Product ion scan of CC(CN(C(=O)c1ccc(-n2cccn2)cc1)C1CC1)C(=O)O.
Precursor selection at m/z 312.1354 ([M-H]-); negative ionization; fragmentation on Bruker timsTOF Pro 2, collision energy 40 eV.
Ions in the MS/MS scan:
{"msms": [[82.031, 9, "C4H4NO-"], [116.052, 8], [143.061, 100, "C9H7N2-"]]}
